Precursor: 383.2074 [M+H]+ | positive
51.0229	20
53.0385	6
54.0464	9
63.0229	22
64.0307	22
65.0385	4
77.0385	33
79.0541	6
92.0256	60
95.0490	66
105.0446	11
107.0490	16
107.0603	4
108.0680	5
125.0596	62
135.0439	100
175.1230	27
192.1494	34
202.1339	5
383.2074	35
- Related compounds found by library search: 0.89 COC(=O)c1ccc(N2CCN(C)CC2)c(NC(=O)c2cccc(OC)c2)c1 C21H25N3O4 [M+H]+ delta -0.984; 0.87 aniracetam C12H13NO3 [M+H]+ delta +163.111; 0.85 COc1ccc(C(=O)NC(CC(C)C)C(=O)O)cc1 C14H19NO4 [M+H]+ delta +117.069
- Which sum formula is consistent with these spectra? C21H26N4O3
- Fragmentation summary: 135.0439 C8H7O2+, 95.0490 C6H7O+, 92.0256 C6H4O+
- Structural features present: amide; methoxy; benzene ring; pyridine; piperidine
- What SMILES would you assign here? COc1cccc(C(=O)NCC(=O)NCC2CCN(c3ccncc3)CC2)c1
- MS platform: Orbitrap ID-X, MSn scans merged into one pseudo-MS2
- Energy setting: NCE 20/40/45/60 merged
